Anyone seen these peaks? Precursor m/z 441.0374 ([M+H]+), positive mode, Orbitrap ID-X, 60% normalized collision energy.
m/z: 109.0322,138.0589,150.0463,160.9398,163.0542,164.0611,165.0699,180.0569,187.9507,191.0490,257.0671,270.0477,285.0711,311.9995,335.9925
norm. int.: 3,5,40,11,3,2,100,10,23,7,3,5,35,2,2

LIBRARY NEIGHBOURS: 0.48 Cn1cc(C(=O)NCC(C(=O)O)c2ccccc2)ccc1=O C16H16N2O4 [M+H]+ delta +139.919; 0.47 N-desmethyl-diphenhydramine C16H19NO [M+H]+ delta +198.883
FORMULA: C17H15BrF2N4O3
RDBE: 11
CLASS: Benzoic acids and derivatives
GROUPS: amide; alcohol; aniline nitrogen; benzene ring; imidazole; aryl fluoride; aryl bromide
SMILES: Cn1cnc2c(F)c(Nc3ccc(Br)cc3F)c(C(=O)NOCCO)cc21
NAME: Binimetinib
